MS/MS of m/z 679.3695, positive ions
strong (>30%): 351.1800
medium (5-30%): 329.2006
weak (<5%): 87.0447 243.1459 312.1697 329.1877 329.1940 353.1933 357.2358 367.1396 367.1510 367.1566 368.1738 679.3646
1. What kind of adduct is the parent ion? [2M+Na]+
2. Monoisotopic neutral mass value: 328.1899
3. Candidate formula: C18H24N4O2
4. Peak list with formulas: 351.1800 C18H24N4NaO2+
5. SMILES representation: Cc1nnc2n1CCN(C(=O)COc1ccccc1C(C)(C)C)C2
6. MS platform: Bruker timsTOF Pro 2
7. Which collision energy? 20 eV
8. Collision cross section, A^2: 259.9
